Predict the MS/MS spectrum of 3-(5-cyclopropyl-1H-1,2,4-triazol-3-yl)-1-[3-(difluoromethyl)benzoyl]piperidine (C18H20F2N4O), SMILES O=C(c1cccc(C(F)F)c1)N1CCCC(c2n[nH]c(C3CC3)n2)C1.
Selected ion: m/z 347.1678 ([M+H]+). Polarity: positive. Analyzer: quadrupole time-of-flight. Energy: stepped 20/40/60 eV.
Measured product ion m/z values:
LARGE (30-100%) at m/z 347.169 155.031 127.036.
MEDIUM (5-30%) at m/z 137.040 327.162 109.045.
SMALL (0-5%) at m/z 307.156 176.119 191.130 101.020 107.030.
